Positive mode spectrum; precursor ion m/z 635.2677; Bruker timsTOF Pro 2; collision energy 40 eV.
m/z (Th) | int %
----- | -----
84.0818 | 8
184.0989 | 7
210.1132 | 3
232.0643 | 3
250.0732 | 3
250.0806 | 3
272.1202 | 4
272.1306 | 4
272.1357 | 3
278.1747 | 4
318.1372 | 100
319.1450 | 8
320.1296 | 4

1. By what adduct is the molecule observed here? [2M+H]+
2. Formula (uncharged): C14H23NO5S
3. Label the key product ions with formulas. 318.1372 C14H24NO5S+, 272.1306 C13H22NO3S+, 84.0818 C5H10N+
4. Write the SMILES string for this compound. C1(C)(C(=O)O)CCN(C(=O)CCS(=O)(=O)C2CCCC2)C1
